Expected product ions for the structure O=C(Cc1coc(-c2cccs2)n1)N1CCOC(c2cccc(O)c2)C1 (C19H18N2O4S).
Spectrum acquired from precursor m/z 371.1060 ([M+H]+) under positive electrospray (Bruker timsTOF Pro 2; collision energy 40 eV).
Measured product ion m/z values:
mz,intensity,formula
109.0111,95,
110.9902,73,
127.0549,16,C10H7+
133.0652,18,C9H9O+
136.0222,56,C7H6NS+
160.0762,15,C10H10NO+
162.0918,29,C10H12NO+
164.0171,69,C8H6NOS+
180.1024,100,C10H14NO2+
192.0116,42,C9H6NO2S+
206.0822,30,C11H12NO3+
353.0957,23,C19H17N2O3S+
